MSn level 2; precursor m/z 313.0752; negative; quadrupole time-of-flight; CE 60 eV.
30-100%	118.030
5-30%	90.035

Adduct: [M-H]-
Candidate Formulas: C17H15ClN2O2 (+0.9 ppm), C15H11FN4O3 (+3.1 ppm), C20H11FN2O (-9.8 ppm); 63 CHNOPSFCl formulas within 10 ppm
Formula: C17H15ClN2O2
Smiles: Cc1cc(Cl)cc(C)c1NC(=O)COc1ccc(C#N)cc1
Name: N-(4-chloro-2,6-dimethylphenyl)-2-(4-cyanophenoxy)acetamide
